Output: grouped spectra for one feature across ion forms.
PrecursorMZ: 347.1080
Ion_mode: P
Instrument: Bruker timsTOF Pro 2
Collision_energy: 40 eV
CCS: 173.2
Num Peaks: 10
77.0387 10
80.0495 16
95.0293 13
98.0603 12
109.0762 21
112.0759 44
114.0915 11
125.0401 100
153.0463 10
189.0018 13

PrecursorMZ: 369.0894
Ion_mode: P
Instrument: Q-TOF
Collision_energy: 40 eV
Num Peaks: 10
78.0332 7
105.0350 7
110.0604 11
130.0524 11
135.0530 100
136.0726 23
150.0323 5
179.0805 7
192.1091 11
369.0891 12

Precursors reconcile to 346.1007 from 347.1080 as [M+H]+, 346.1002 from 369.0894 as [M+Na]+.
FORMULA	C14H19FN2O5S
FRAGMENTS	from the [M+Na]+ precursor, 136.0726 C6H11NNaO+; 135.0530 C5H8N2NaO+; 110.0604 C6H8NO+; 78.0332 C5H4N+
SMILES	COCC1(C(N)=O)CCCN1S(=O)(=O)c1ccc(F)c(OC)c1
